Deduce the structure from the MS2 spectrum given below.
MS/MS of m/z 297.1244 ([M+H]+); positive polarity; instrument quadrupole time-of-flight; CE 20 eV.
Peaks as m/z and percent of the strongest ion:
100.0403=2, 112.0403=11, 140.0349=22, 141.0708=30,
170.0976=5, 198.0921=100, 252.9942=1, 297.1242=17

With [M+H]+ as the ion type, we get M = 297.1244 - 1.0073 = 296.1171.
Only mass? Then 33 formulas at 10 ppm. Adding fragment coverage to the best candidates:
C17H16N2O3 +3.5 ppm, 99%
C11H17N6O2P +7.0 ppm, 99%
C10H13FN8O2 +8.7 ppm, 99%
Coverage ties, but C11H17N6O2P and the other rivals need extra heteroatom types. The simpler C17H16N2O3 is right (+3.5 ppm; RDBE 11).
Formulas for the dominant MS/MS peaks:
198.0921 C13H12NO+, loss of C4H5NO2
170.0976 C12H12N+, loss of C5H5NO3
141.0708 C11H9+, loss of C6H8N2O3
140.0349 C6H6NO3+, loss of C11H11N
112.0403 C5H6NO2+, loss of C12H11NO
Annotated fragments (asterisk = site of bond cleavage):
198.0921 *CC(=O)N(C)c1cccc2ccccc12
140.0349 *C(=O)COc1cc(C)on1
112.0403 *COc1cc(C)on1
The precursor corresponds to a C17H16N2O3 species with structure Cc1cc(OCC(=O)N(C)c2cccc3ccccc23)no1.
